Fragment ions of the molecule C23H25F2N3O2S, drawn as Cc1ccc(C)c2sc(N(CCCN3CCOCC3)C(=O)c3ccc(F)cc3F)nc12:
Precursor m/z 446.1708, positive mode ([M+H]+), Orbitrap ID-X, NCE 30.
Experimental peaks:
DOMINANT, over 30%: m/z 128.107 [C7H14NO+], 359.102 [C19H17F2N2OS+], 446.170 [C23H26F2N3O2S+]
INTERMEDIATE, 5 to 30%: m/z 100.076 [C5H10NO+], 126.091 [C7H12NO+], 141.015 [C7H3F2O+], 245.019
